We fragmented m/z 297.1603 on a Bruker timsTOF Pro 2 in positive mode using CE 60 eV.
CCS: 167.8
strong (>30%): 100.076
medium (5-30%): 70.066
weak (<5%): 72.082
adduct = [M+H]+
formula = C18H20N2O2
rdbe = 10
smiles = O=C(CN1CCOCC1)Nc1ccccc1-c1ccccc1
